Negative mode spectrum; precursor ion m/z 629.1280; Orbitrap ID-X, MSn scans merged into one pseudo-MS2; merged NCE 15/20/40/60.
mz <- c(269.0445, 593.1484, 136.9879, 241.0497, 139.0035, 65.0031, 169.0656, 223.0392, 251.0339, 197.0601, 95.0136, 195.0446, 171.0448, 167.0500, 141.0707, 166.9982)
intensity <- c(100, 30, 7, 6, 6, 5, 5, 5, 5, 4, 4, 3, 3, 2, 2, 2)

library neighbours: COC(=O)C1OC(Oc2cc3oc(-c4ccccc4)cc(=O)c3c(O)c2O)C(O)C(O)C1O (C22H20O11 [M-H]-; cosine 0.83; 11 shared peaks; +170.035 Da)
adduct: [M+Cl]-
neutral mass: 594.1585
candidate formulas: C27H30O15 (+0.2 ppm), C24H30F3N2O10P (-0.7 ppm), C25H34F3N2O5PS2 (-2.2 ppm), C18H26ClF6N10O2P (+2.6 ppm), C23H38Cl2FO10P (+3.8 ppm); 446 CHNOPSFCl formulas within 5 ppm
formula: C27H30O15
precursor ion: C27H30ClO15-
fragments: 593.1484 C27H29O15-; 269.0445 C15H9O5-; 241.0497 C14H9O4-
class: Phenylpropanoids and polyketides > Flavonoids > Flavonoid glycosides
smiles: O=c1cc(-c2ccccc2)oc2cc(OC3OC(COC4OC(CO)C(O)C(O)C4O)C(O)C(O)C3O)c(O)c(O)c12
name: Oroxin B
